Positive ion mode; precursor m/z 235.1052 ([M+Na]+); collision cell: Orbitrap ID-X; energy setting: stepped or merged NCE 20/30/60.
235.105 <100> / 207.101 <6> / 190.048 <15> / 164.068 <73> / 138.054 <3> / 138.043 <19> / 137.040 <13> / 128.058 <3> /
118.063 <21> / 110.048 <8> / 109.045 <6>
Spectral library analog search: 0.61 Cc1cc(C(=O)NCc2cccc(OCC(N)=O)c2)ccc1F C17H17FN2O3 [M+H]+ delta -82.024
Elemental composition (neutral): C10H16N2O3
Q: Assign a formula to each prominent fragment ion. 190.048 C8H9NNaO3+, 164.068 C7H11NNaO2+, 118.063 C6H9NNa+, 110.048 C5H6N2O+
Proposed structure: C(=O)(NCC)N1C2CCC(C2)C1C(=O)O
